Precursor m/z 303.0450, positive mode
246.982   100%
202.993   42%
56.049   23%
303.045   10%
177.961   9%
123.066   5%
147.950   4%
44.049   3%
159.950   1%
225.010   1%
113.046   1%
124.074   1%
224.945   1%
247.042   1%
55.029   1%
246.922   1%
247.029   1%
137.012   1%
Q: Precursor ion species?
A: [M+H]+
Q: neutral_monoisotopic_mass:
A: 302.0378
Q: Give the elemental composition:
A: C10H15BrN4O2
Q: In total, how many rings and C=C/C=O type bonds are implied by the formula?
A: 5
Q: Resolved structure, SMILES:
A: CC(C)(C)OC(=O)N1CCn2c(Br)nnc2C1
Q: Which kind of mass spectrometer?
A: Orbitrap ID-X
Q: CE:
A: stepped or merged NCE 15/20/60
